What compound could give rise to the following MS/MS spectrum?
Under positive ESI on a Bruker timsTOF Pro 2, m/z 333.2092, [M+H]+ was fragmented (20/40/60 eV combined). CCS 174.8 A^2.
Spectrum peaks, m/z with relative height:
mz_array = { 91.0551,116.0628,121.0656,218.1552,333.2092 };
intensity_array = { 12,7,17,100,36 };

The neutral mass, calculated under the [M+H]+ assumption, is 333.2092 - 1.0073 = 332.2019 Da.
Elemental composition C18H25FN4O (+2.1 ppm, RDBE 8), picked from 21 formulas within 10 ppm.
Fragments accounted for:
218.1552 C14H20NO+, loss of C4H6FN3
121.0656 C8H9O+, loss of C10H17FN4
116.0628 C4H7FN3+, loss of C14H19NO
Product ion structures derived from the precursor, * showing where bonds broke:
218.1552 *CN1CC(C)CCC1c1ccccc1OC
121.0656 *C(*)c1ccccc1OC
116.0628 *c1ncnn1CCF
Best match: COc1ccccc1C1CCC(C)CN1Cc1ncnn1CCF [C18H25FN4O]
